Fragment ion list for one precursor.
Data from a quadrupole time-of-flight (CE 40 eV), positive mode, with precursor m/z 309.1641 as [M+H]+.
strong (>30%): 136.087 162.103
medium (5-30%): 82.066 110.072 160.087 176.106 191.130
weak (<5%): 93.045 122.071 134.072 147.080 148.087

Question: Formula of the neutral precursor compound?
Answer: C14H18F2N6
Question: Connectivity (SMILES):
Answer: Cc1ccnc(N2CCN(Cc3nccn3C(F)F)CC2)n1
